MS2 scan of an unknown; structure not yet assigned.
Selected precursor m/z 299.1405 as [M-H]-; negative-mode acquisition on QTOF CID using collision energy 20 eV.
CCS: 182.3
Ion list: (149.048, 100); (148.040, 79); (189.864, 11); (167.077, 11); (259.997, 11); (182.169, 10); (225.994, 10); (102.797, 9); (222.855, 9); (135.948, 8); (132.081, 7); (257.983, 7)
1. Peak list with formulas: 149.048 C8H7NO2-; 148.040 C8H6NO2-
2. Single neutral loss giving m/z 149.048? C9H12NO
3. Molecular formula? C17H20N2O3
4. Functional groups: amide; methoxy; nitrile; benzene ring
5. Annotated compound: 2-(4-cyano-3-methoxyphenoxy)-N-(dicyclopropylmethyl)acetamide
6. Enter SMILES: COc1cc(OCC(=O)NC(C2CC2)C2CC2)ccc1C#N
